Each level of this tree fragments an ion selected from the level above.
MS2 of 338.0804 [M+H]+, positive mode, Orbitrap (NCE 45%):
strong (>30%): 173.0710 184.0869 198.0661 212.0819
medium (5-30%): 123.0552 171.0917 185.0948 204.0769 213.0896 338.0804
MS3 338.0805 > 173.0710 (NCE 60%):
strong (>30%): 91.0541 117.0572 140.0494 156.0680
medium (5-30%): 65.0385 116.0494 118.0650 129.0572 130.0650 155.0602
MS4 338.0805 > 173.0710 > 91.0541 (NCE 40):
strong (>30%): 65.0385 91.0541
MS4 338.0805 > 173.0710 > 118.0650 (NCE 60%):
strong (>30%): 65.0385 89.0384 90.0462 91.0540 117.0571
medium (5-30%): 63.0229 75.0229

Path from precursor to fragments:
C14H16N3O5S+ -(C4H7NO4S)-> C10H9N2O+ -(C2HNO)-> C8H8N+
{"formula": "C14H15N3O5S", "smiles": "c1(C(=O)O)ccn(-c2cccc(NC(=O)C(C)S(C)(=O)=O)c2)n1"}
